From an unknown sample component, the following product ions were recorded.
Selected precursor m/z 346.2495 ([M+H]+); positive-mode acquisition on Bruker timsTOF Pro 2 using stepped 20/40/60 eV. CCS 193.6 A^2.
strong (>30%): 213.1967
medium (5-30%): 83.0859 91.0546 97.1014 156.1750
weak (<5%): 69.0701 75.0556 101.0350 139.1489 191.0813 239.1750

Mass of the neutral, [M+H]+ basis: 346.2495 - 1.0073 = 345.2422 Da
Elemental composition C20H31N3O2 (+1.7 ppm, RDBE 7), picked from 15 formulas within 10 ppm.
MS2 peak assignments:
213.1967 C12H25N2O+, loss of C8H7NO
156.1750 C10H22N+, loss of C10H10N2O2
97.1014 C7H13+, loss of C13H19N3O2
91.0546 C7H7+, loss of C13H25N3O2; benzyl/tropylium
83.0859 C6H11+, loss of C14H21N3O2
75.0556 C2H7N2O+, loss of C18H25NO
Substructure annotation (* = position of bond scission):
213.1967 *NCC(=O)NCC1(CC(C)C)CCCC1
156.1750 *NCC1(CC(C)C)CCCC1
97.1014 *CC1(C*)CCCC1
91.0546 *Cc1ccccc1
These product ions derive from O=C(NCC(=O)NCC1(CC(C)C)CCCC1)NCc1ccccc1, molecular formula C20H31N3O2.
